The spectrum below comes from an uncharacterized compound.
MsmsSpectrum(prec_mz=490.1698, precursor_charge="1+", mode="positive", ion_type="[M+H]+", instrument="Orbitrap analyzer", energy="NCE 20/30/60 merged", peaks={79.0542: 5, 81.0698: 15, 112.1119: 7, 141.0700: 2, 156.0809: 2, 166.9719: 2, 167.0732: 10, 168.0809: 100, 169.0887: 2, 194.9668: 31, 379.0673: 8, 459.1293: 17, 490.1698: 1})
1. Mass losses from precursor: CH5N (methylamine) to 459.1293
2. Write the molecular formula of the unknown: C28H28ClN3OS
3. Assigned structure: CNC1CCC(N(Cc2cccc(-c3ccncc3)c2)C(=O)c2sc3ccccc3c2Cl)CC1
